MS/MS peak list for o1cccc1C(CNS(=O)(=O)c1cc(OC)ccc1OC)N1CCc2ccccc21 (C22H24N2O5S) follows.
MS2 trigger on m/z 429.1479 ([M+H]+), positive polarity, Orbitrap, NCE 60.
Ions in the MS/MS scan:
**over 30%** 109.052
**5 to 30%** 80.049 120.081 155.016 125.059 81.057
**up to 5%** 95.049 135.055
